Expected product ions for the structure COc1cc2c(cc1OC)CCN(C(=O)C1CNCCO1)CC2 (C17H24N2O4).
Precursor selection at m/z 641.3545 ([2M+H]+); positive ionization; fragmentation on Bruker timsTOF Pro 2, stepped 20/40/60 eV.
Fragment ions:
321.1804 ... 100 "C17H25N2O4+"
209.1346 ... 7
208.1368 ... 20
179.1077 ... 8 "C11H15O2+"
CCS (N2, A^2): 239.9
